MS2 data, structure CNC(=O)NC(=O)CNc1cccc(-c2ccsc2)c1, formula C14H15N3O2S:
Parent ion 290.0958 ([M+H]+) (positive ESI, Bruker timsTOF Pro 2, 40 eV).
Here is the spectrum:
LARGE (> 30 %): 188.0535 [C11H10NS+] | MEDIUM (5–30 %): 160.0349 [C10H8S+], 190.0493 | SMALL (≤ 5 %): 115.0509 [C4H7N2O2+], 143.0740, 154.0668, 155.0728, 175.0438
CCS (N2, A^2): 171.7
